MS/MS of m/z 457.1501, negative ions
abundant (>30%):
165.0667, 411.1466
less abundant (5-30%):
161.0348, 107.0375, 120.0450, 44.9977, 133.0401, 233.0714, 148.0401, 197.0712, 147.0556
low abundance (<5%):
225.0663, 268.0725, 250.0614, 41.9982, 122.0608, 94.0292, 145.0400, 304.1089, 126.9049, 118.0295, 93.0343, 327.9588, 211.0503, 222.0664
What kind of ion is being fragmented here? [M+HCOO]-
Which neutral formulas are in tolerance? C17H31ClFN2O2PS (+0.6 ppm), C13H28ClF3N4O3S (-0.9 ppm), C18H21N8O2P (-1.5 ppm), C24H28O2S2 (-2.9 ppm), C24H20N4O3 (-4.0 ppm); 84 CHNOPSFCl formulas within 5 ppm
Elemental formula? C24H20N4O3
Write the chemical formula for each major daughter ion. 165.0667 C8H9N2O2-, 161.0348 C8H5N2O2-, 107.0375 C6H5NO-
Do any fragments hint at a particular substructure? 41.9982 = cyanate
Assigned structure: O=C(CN1C(=O)c2cccnc2Oc2ccccc21)NCCc1c[nH]c2ccccc12
MS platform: Orbitrap ID-X, MSn scans merged into one pseudo-MS2
Energy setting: merged NCE 15/20/40/60
